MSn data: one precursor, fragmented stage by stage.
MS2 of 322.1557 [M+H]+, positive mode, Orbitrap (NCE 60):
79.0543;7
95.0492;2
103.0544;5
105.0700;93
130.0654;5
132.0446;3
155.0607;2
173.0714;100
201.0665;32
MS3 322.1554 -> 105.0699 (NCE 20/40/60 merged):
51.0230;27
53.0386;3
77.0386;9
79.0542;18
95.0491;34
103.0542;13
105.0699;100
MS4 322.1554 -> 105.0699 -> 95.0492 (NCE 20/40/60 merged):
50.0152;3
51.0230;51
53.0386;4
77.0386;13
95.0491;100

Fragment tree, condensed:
C19H20N3O2+ -(C11H11N3O2)-> C8H9+
Question: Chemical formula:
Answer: C19H19N3O2
Question: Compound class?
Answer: Organoheterocyclic compounds > Diazanaphthalenes > Benzodiazines
Question: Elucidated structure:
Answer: CC(NC(=O)CCc1nc2ccccc2c(=O)[nH]1)c1ccccc1
